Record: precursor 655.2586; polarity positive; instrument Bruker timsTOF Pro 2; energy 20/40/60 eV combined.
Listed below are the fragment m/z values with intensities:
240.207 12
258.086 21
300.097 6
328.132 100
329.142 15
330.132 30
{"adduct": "[2M+H]+", "neutral_mass": "327.1253", "formula": "C14H21N3O4S", "fragments": "328.132 C14H22N3O4S+"}
